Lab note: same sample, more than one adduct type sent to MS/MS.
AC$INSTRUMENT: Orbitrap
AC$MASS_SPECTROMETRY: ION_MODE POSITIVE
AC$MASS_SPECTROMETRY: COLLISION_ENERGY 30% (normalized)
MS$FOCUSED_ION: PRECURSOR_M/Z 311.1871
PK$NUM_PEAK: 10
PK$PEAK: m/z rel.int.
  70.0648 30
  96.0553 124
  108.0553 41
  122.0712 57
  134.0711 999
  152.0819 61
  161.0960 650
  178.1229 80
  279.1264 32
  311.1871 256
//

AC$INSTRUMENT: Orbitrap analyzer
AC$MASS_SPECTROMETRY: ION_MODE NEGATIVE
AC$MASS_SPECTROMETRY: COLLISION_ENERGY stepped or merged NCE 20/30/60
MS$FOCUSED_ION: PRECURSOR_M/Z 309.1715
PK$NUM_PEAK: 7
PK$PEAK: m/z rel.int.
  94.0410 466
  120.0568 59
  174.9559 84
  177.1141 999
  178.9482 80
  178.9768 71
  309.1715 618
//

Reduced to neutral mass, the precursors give 310.1798 from 311.1871 as [M+H]+, 310.1788 from 309.1715 as [M-H]-.
Question: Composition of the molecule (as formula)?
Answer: C18H22N4O
Question: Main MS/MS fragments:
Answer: from the [M-H]- precursor, 177.1141 C9H13N4-; 120.0568 C6H6N3-; 94.0410 C4H4N3-
Question: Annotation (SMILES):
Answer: O=C(CCc1ccccc1)N1CCC(Nc2ccncn2)CC1
